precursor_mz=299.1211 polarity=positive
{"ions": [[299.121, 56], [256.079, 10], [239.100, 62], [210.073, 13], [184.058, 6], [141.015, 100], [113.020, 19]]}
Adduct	[M+H]+
Formula	C14H16F2N2O3
Smiles	O=C(O)CCN1CCN(C(=O)c2c(F)cccc2F)CC1
Instrument	Bruker timsTOF Pro 2
Collision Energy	stepped 20/40/60 eV
Ccs	168.1
